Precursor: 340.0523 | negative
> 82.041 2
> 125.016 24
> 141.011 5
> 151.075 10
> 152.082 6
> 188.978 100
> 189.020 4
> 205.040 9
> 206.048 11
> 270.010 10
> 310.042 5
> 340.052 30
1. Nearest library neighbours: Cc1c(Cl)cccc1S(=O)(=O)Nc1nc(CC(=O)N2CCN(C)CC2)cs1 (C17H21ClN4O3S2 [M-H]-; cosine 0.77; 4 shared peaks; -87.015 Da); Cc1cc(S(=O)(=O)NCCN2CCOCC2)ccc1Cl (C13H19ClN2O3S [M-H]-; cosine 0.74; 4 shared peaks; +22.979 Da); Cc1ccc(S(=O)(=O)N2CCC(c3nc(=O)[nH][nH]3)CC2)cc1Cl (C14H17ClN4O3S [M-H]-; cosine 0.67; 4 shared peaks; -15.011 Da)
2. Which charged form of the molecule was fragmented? [M-H]-
3. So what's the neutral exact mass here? 341.0601
4. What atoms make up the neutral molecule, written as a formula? C14H16ClN3O3S
5. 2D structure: Cc1cc(S(=O)(=O)Nc2ccnn2C2CCOC2)ccc1Cl
6. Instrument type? Orbitrap ID-X
7. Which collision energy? NCE 45
